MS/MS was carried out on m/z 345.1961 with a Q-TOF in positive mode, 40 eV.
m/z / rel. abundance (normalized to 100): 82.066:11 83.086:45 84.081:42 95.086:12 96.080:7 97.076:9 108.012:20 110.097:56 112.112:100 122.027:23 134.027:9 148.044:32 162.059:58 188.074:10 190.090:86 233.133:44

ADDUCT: [M+H]+
FORMULA: C15H28N4O3S
SMILES: CCC1CN(S(C)(=O)=O)CCC1NC(C)C(=O)N(C)CCC#N
